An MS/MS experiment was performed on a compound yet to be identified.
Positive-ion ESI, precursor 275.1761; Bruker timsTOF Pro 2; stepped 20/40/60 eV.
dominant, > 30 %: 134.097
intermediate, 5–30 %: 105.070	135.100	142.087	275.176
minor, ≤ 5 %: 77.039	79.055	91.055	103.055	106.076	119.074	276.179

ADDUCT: [M+H]+
FORMULA: C16H22N2O2
SMILES: Cc1cccc(N2CC(C(=O)NC(C)C)CC2=O)c1C
NAME: 1-(2,3-dimethylphenyl)-5-oxo-N-(propan-2-yl)pyrrolidine-3-carboxamide
